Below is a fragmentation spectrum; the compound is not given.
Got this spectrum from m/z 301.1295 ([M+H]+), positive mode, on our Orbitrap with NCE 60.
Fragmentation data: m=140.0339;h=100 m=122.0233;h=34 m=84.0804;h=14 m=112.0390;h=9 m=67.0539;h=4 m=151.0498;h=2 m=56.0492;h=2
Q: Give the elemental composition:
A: C15H16N4O3
Q: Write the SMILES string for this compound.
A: O=C(c1ccc[nH]c1=O)N1CCC(Oc2cnccn2)CC1
